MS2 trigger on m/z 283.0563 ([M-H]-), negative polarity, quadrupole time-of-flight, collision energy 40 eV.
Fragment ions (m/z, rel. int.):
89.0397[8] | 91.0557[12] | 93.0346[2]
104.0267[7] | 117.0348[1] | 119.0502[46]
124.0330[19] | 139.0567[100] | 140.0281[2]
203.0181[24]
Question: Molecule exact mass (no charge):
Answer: 284.0631
Question: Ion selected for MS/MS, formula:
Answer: C12H12FN2O3S-
Question: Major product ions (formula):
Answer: 203.0181 C8H8FO3S-; 139.0567 C8H8FO-; 124.0330 C7H5FO-; 119.0502 C8H7O-; 91.0557 C7H7-
Question: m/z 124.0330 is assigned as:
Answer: C7H5FO-
Question: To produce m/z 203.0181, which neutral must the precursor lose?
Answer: C4H4N2
Question: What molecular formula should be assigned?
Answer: C12H13FN2O3S
Question: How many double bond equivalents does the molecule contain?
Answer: 7
Question: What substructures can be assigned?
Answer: methoxy, nitrile, sulfonamide, benzene ring, aryl fluoride
Question: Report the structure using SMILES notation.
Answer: COc1ccc(S(=O)(=O)NC2(C#N)CC2)c(C)c1F
